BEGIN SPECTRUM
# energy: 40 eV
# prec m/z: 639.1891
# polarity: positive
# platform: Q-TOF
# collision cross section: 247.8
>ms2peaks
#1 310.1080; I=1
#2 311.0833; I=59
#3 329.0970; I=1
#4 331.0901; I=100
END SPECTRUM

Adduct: [2M+Na]+. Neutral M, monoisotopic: 308.0995. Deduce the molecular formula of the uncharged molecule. C15H17FN2O2S.
